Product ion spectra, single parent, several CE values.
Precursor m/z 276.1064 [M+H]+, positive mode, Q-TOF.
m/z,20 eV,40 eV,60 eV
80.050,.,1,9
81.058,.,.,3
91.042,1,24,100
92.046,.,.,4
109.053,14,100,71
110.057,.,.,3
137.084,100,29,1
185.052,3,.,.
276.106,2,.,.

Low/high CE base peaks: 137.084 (C8H11NO+) / 91.042 (C6H5N+).
Fragments: 137.084 C8H11NO+; 109.053 C6H7NO+; 91.042 C6H5N+
Formula: C15H17NO2S
Smiles: CCOc1cccc(CS(=O)Cc2ccccc2)n1
Name: 2-ethoxy-6-(phenylmethanesulfinylmethyl)pyridine
